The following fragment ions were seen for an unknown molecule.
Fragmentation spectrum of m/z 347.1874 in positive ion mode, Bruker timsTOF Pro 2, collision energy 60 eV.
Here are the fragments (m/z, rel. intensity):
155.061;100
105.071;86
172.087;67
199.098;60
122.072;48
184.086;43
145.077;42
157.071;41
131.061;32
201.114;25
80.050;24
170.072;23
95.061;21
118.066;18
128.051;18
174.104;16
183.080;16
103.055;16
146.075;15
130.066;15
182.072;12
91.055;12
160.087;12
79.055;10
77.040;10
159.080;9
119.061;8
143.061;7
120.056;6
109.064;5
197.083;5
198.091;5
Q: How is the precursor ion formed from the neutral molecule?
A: [M+H]+
Q: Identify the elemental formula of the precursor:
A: C21H23N4O+
Q: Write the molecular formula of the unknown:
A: C21H22N4O
Q: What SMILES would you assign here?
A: CC(CC(=O)N1CCc2nc[nH]c2C1c1cccnc1)c1ccccc1
